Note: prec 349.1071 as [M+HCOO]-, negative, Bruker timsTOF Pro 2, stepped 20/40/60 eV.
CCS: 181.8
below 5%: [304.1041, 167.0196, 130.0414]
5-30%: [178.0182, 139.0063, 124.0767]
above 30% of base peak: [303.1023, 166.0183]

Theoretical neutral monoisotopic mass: 304.1091
Top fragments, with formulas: 303.1023 C15H16ClN4O-, 178.0182 C8H5ClN3-, 166.0183 C7H5ClN3-, 130.0414 C7H4N3-, 124.0767 C7H10NO-
Note: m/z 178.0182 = C8H5ClN3-
Molecular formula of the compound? C15H17ClN4O
Rings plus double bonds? 9
Deduced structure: O=C(NCCc1cnc2c(Cl)cnn2c1)C1CC=CCC1
